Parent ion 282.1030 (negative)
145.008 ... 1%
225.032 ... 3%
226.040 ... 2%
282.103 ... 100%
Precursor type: [M-H]-
Suggest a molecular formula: C11H17N5O2S
Elemental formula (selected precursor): C11H16N5O2S-
Assign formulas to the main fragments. 225.032 C7H7N5O2S-
Moieties: sulfonamide; pyrazole
Canonical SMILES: c1nn(C(C)(C)C)cc1NS(=O)(=O)c1ccnn1C
Instrument: Orbitrap ID-X
Which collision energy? 20% (normalized)
